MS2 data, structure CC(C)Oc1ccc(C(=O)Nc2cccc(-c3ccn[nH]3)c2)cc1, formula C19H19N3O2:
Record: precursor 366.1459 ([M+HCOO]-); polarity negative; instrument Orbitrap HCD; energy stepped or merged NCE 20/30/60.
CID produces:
dominant [> 30 %]:
276.0778 [C16H10N3O2-] 320.1403 [C19H18N3O2-]
intermediate [5–30 %]:
277.0852
minor [≤ 5 %]:
44.9976 184.0508 [C10H6N3O-] 248.0724
